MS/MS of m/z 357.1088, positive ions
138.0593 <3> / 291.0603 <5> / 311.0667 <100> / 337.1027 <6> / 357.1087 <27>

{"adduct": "[M+H]+", "formula": "C16H18F2N2O3S", "neutral_losses": "FH (hydrogen fluoride) to 337.1027, C2H6O (ethanol) to 311.0667", "smiles": "CCOCc1cccc(S(=O)(=O)Nc2cccc(C(C)(F)F)n2)c1", "name": "N-[6-(1,1-difluoroethyl)pyridin-2-yl]-3-(ethoxymethyl)benzene-1-sulfonamide", "instrument": "Bruker timsTOF Pro 2", "collision_energy": "20 eV", "ccs": "178.6"}
